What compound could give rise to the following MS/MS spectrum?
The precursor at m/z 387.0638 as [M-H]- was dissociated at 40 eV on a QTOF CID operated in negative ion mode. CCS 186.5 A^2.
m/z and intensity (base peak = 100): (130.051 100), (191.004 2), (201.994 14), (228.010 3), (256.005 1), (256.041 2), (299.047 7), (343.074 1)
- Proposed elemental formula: C16H15F3N2O4S
- Structure, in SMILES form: c12ccc(C(F)(F)F)cc1nc(CCC(=O)N1CCOC(C(=O)O)C1)s2
